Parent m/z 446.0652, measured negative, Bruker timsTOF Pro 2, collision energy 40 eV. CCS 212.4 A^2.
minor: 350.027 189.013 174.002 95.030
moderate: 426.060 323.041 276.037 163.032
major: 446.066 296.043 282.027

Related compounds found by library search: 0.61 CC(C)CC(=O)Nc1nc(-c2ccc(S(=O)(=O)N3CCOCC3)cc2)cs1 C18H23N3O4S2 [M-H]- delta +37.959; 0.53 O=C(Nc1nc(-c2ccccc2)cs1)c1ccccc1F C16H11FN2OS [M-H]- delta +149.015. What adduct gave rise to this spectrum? [M-H]-. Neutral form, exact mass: 447.0723. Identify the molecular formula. C20H18FN3O4S2. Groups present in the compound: amide, sulfonamide, benzene ring, morpholine, thiazole, aryl fluoride. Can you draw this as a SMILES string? c1cc(S(=O)(=O)N2CCOCC2)ccc1-c1csc(NC(=O)c2ccccc2F)n1.
